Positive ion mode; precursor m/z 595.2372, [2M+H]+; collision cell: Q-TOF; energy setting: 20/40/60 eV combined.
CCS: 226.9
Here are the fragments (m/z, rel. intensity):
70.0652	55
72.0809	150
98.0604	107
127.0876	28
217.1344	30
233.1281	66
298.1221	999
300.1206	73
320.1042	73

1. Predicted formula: C13H19N3O3S
2. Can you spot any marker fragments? 70.0652 = pyrrolinium (proline/pyrrolidine immonium)
3. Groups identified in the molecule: sulfonamide; urea; benzene ring; pyrrolidine
4. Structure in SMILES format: NS(=O)(=O)c1ccc(CCNC(=O)N2CCCC2)cc1
